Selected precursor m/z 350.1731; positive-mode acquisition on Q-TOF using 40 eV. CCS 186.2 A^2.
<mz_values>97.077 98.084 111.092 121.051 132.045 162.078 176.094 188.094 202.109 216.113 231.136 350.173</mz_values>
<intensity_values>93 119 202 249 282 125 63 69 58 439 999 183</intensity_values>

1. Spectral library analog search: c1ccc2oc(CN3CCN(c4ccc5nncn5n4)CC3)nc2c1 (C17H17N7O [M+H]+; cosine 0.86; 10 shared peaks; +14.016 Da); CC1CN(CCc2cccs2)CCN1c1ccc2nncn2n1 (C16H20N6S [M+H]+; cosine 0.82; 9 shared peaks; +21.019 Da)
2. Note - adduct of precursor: [M+H]+
3. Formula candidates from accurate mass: C18H19N7O (+2.0 ppm), C18H27N3S2 (+3.4 ppm), C8H25F2N9S2 (+4.5 ppm), C22H23NO3 (-5.6 ppm), C13H19F4N7 (+5.8 ppm); 50 CHNOPSFCl formulas within 10 ppm
4. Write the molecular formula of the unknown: C18H19N7O
5. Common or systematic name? 2-[(3-methyl-4-{[1,2,4]triazolo[4,3-b]pyridazin-6-yl}piperazin-1-yl)methyl]-1,3-benzoxazole
6. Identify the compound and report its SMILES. CC1CN(Cc2nc3ccccc3o2)CCN1c1ccc2nncn2n1
